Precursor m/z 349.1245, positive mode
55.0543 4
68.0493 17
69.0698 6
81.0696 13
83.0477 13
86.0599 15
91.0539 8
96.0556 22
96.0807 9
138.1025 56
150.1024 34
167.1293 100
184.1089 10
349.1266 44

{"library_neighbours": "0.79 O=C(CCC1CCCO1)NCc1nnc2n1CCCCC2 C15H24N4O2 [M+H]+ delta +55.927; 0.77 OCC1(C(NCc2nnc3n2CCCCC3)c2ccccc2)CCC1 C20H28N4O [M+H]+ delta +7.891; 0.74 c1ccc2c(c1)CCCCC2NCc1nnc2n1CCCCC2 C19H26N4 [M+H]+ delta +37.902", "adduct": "[M+Na]+", "formula": "C15H17F3N4O", "smiles": "c1(C(C)n2cc(CNC(=O)CC)nn2)ccc(C(F)(F)F)cc1", "instrument": "Orbitrap ID-X, MSn scans merged into one pseudo-MS2", "collision_energy": "merged NCE 20/30/40/60"}
